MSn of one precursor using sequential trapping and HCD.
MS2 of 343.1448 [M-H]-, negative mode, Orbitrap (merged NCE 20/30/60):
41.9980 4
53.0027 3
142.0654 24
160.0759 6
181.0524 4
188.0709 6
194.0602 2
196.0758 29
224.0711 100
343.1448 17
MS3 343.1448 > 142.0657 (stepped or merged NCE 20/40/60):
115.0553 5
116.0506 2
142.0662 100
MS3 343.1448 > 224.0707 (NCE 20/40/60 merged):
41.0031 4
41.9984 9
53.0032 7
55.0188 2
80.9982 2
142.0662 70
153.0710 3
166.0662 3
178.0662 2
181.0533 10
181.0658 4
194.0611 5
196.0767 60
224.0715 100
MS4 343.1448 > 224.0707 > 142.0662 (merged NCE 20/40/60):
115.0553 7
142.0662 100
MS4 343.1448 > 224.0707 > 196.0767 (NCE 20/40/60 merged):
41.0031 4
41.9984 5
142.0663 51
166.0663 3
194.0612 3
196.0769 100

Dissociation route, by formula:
C22H19N2O2- -(C12H11NO2)-> C10H8N-
C22H19N2O2- -(C8H9N)-> C14H10NO2- -(C4H2O2)-> C10H8N-
C22H19N2O2- -(C8H9N)-> C14H10NO2- -(CO)-> C13H10NO-
Q: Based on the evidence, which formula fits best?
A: C22H20N2O2
Q: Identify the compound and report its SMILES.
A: Cc1ccccc1N1CC(C(=O)Nc2ccc3ccccc3c2)CC1=O
